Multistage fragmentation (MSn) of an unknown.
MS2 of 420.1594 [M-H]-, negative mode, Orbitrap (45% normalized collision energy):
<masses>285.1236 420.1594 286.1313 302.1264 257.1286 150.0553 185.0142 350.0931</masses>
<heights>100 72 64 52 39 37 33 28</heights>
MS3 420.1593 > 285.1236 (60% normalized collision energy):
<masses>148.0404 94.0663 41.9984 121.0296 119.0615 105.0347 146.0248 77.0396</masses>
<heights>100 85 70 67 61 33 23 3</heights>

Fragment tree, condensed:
C20H26N3O5S- -(C4H9NO2S)-> C16H17N2O3-
Q: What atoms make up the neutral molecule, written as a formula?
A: C20H27N3O5S
Q: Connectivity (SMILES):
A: COc1ccc(OC)c(CNC(=O)c2[nH]c(C)c(S(=O)(=O)N3CCCC3)c2C)c1
Q: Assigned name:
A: N-[(2,5-DIMETHOXYPHENYL)METHYL]-3,5-DIMETHYL-4-(PYRROLIDINE-1-SULFONYL)-1H-PYRROLE-2-CARBOXAMIDE
